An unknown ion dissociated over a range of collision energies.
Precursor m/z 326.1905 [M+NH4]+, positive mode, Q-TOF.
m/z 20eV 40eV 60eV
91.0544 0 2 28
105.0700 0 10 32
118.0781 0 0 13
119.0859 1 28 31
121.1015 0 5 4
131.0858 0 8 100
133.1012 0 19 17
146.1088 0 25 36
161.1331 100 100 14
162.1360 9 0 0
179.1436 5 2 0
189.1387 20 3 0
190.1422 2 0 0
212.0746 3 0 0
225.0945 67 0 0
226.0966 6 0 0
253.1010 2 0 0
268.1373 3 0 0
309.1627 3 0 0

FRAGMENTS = 225.0945 C12H17O2S+, 161.1331 C12H17+, 146.1088 C11H14+, 105.0700 C8H9+
FORMULA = C16H24N2O2S
SMILES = Cc1cc(C(C)(C)C)cc(C)c1S(=O)(=O)NC(C)CC#N
NAME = 4-tert-butyl-N-(1-cyanopropan-2-yl)-2,6-dimethylbenzene-1-sulfonamide
